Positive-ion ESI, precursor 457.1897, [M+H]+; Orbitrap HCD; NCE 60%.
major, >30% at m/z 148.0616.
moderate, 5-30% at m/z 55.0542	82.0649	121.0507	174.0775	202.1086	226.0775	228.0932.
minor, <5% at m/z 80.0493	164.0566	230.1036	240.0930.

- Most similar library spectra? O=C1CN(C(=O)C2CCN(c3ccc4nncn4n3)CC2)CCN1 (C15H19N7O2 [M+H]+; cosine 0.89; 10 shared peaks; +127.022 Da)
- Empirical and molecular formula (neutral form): C24H21FN8O
- Write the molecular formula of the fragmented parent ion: C24H22FN8O+
- Formula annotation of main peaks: 228.0932 C13H11FN3+, 202.1086 C10H12N5+, 174.0775 C8H8N5+, 148.0616 C6H6N5+, 82.0649 C5H8N+
- RDBE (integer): 18
- Write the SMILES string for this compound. O=C(Nc1ccc2nc(-c3cccc(F)c3)[nH]c2c1)C1CCN(c2ccc3nncn3n2)CC1
